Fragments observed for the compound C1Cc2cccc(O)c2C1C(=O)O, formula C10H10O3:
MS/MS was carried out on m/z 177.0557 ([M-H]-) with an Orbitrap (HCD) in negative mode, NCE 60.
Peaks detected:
**30-100%** 133.065	131.050
**5-30%** 130.042	103.055
**0-5%** 102.047
